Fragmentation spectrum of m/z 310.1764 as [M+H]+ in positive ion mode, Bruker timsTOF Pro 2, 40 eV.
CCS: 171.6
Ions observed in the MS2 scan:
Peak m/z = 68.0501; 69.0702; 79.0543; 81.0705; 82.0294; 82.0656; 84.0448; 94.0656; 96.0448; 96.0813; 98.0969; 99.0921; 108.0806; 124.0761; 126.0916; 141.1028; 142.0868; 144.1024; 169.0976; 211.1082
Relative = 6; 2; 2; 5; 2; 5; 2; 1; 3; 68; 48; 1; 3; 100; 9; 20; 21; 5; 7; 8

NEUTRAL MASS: 309.1689
PRECURSOR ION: C15H24N3O4+
FRAGMENTS: 124.0761 C7H10NO+, 98.0969 C6H12N+, 96.0813 C6H10N+
FORMULA: C15H23N3O4
SMILES: CC1CC(C(=O)O)CN(C(=O)NC2CC(=O)N(C3CC3)C2)C1
